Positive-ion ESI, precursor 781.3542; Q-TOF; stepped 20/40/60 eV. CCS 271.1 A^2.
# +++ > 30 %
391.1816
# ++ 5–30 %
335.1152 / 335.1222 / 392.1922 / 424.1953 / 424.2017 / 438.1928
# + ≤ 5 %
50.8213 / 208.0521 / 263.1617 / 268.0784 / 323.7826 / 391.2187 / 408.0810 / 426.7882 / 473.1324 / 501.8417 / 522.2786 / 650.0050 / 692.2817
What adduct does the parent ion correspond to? [2M+H]+. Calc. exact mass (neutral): 390.1726. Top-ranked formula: C19H26N4O3S. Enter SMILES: Cc1nn(CC(=O)NC(C)(C)C)c(C)c1S(=O)(=O)N1CCc2ccccc21.
